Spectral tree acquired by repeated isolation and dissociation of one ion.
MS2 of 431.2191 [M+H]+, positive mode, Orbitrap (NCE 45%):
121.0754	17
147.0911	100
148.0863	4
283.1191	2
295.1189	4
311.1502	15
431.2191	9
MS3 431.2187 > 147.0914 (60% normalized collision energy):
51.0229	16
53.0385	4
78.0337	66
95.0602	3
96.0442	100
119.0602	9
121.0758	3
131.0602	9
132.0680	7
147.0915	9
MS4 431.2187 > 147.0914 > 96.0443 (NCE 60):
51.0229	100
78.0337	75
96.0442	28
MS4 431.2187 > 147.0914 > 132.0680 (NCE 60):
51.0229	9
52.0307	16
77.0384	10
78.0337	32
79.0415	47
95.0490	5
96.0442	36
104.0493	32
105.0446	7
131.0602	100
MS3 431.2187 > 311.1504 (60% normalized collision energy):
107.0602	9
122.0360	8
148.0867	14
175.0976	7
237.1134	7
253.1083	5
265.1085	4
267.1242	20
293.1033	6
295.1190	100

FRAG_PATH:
C24H27N6O2+ -(C15H16N4O2)-> C9H11N2+ -(CH3)-> C8H8N2+
C24H27N6O2+ -(C7H8N2)-> C17H19N4O2+
{"formula": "C24H26N6O2", "smiles": "COc1ccc(-c2cc3nc(C)cc(N4CCN(c5ccccn5)CC4)n3n2)cc1OC"}
